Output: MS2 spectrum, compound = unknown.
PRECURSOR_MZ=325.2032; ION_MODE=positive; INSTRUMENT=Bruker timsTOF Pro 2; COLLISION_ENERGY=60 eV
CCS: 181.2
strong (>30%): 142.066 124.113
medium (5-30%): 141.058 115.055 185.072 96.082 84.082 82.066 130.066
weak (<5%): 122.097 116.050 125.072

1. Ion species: [M+H]+
2. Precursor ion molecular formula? C19H25N4O+
3. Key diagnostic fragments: 84.082 = tetrahydropyridinium (piperidine type)
4. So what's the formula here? C19H24N4O
5. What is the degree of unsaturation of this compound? 10
6. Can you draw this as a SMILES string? C=CCN1CCC(NC(=O)NCc2ccc3ncccc3c2)CC1
7. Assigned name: 3-[1-(prop-2-en-1-yl)piperidin-4-yl]-1-[(quinolin-6-yl)methyl]urea
